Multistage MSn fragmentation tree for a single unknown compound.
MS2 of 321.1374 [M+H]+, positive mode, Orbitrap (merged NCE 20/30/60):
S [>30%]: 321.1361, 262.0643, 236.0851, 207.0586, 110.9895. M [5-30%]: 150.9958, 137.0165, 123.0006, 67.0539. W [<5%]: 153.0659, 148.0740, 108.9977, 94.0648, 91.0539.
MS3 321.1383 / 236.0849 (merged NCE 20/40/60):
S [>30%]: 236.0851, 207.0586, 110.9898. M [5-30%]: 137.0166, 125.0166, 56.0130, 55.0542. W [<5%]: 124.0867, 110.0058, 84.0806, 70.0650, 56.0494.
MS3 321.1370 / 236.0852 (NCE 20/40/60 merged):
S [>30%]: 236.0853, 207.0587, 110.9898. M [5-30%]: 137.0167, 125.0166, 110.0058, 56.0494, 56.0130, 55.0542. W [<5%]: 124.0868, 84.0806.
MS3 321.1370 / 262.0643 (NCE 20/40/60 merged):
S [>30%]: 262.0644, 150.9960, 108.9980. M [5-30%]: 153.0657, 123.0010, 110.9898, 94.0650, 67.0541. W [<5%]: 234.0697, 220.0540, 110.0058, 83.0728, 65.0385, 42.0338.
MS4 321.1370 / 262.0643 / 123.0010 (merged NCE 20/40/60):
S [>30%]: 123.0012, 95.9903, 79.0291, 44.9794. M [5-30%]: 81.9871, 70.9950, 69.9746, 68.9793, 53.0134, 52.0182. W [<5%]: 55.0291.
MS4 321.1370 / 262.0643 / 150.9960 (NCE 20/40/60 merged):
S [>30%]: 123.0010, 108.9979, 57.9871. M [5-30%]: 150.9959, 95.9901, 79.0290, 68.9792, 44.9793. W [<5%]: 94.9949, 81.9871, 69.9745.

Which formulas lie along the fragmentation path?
C15H21N4O2S+, minus C4H7NO gives C11H14N3OS+
C15H21N4O2S+, minus C4H7NO gives C11H14N3OS+
C15H21N4O2S+, minus C3H9N gives C12H12N3O2S+, minus C7H9NO2 gives C5H3N2S+
C15H21N4O2S+, minus C3H9N gives C12H12N3O2S+, minus C6H9NO gives C6H3N2OS+
{"formula": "C15H20N4O2S", "smiles": "CC(C)NC(=O)N1CCCC(c2nnc(-c3cccs3)o2)C1"}
